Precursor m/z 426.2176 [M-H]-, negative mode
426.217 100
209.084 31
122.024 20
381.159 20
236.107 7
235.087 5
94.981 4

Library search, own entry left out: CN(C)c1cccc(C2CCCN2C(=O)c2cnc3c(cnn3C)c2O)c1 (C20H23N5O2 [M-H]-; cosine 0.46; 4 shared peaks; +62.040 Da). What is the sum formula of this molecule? C27H29N3O2. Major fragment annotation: 381.159 C25H21N2O2-, 236.107 C16H14NO-, 209.084 C14H11NO-. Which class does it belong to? Anilides. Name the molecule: Mozavaptan. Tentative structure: Cc1ccccc1C(=O)Nc1ccc(C(=O)N2CCCC(N(C)C)c3ccccc32)cc1. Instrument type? Orbitrap ID-X. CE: stepped or merged NCE 20/45/60.
